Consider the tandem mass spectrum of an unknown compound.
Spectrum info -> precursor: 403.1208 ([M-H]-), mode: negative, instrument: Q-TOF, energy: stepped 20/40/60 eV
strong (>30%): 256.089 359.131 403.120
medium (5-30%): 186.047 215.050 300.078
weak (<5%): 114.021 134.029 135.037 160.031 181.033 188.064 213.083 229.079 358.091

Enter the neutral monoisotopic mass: 404.1285
Q: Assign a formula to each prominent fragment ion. 359.131 C21H16FN4O-
Label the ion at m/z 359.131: C21H16FN4O-
Which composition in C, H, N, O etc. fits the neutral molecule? C22H17FN4O3
Identified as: 3-{9-fluoro-2-oxo-3-phenyl-2H-[1,2,4]triazino[2,3-c]quinazolin-6-yl}cyclopentane-1-carboxylic acid
Resolved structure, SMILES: O=C(O)C1CCC(c2nc3cc(F)ccc3c3nc(=O)c(-c4ccccc4)nn23)C1
